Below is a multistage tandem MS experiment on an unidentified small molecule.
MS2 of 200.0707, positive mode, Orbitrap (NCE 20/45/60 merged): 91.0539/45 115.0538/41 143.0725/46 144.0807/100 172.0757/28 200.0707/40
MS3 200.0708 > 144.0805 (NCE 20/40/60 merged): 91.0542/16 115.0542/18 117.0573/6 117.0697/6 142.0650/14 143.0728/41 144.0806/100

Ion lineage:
C12H10NO2+ -(C2O2)-> C10H10N+
Which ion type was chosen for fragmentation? [M+H-H2O]+
Anyone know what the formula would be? C12H11NO3
Common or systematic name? 6,8-Dimethyl-4-hydroxyquinoline-3-carboxylic acid
Output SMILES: Cc1cc(C)c2[nH]cc(C(=O)O)c(=O)c2c1
